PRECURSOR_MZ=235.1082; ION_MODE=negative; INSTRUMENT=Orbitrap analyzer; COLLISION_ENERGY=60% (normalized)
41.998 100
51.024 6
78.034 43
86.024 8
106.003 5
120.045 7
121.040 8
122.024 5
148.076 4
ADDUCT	[M-H]-
FORMULA	C12H16N2O3
DIAGNOSTIC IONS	41.998 = cyanate
SMILES	CC(C)C(C)(NC(=O)c1cccnc1)C(=O)O
